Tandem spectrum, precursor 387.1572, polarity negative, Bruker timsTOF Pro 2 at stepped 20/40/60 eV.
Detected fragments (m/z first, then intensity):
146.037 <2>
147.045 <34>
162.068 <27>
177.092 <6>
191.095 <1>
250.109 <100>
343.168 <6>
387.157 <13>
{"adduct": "[M-H]-", "neutral_mass": "388.1634", "formula": "C20H24N2O6", "fragments": "343.168 C19H23N2O4-; 250.109 C13H16NO4-; 177.092 C11H13O2-; 162.068 C10H10O2-; 147.045 C9H7O2-", "neutral_losses": "CO2 (carbon dioxide) to 343.168", "groups": "carboxylic acid, amide, methoxy, benzene ring", "smiles": "COc1cc2c(cc1OC)C(CC(=O)O)N(C(=O)Cc1c(C)noc1C)CC2"}
